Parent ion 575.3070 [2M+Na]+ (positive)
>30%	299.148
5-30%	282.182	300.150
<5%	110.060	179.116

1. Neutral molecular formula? C14H20N4O2
2. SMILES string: C1CCC(=O)N(CCNC(=O)Nc2cccnc2)CC1
3. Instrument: Bruker timsTOF Pro 2
4. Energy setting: 20/40/60 eV combined
5. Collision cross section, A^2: 236.3
